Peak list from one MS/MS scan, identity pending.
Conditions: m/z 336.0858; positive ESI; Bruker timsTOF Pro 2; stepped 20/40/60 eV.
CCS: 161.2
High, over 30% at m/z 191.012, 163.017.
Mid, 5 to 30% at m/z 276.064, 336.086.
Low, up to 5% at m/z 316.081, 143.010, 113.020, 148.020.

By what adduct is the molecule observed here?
[M+H]+
Q: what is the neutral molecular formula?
C14H13F4NO4
Give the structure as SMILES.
COC(=O)C1CN(C(=O)c2ccc(F)cc2C(F)(F)F)CCO1
